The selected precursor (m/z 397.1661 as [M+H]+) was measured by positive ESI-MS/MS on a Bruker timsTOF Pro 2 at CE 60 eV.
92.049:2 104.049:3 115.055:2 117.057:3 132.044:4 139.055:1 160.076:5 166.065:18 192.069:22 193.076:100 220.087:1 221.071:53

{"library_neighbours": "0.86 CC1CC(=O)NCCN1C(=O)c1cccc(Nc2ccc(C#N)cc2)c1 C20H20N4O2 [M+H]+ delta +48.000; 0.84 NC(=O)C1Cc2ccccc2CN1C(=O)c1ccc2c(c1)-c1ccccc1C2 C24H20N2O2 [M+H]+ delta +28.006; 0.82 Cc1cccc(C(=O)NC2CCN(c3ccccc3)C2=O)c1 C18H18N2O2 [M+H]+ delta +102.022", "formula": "C24H20N4O2", "precursor_ion": "C24H21N4O2+", "fragments": "221.071 C14H9N2O+, 193.076 C13H9N2+, 192.069 C13H8N2+, 166.065 C12H8N+, 160.076 C10H10NO+", "smiles": "O=C(Nc1cccc(N2CCCC2=O)c1)c1ccc(-n2cnc3ccccc32)cc1", "name": "4-(1H-1,3-benzodiazol-1-yl)-N-[3-(2-oxopyrrolidin-1-yl)phenyl]benzamide"}
